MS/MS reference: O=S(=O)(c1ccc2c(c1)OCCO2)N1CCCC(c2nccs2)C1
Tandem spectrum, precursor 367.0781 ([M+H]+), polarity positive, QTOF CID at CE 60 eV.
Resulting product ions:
x <- c(68.050, 77.039, 79.019, 82.066, 83.074, 86.007, 107.013, 112.022, 123.014, 125.030, 135.045, 136.022, 138.038, 151.040, 163.051, 167.064)
RelativeIntensity <- c(3, 6, 6, 5, 4, 4, 100, 25, 3, 3, 65, 2, 10, 10, 4, 2)
assignment <- c("C4H6N+", "C6H5+", "C5H3O+", "C5H8N+", "C5H9N+", "C3H4NS+", "C6H3O2+", "C5H6NS+", "C6H5NS+", "C6H7NS+", "C8H7O2+", "C7H6NS+", "C7H8NS+", NA, NA, "C8H11N2S+")
